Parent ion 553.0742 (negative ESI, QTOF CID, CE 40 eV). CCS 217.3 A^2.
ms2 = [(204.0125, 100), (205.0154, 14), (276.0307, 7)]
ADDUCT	[2M-H]-
FORMULA	C13H11NO4S
SMILES	O=C(O)CCN1c2cccc3cccc(c23)S1(=O)=O
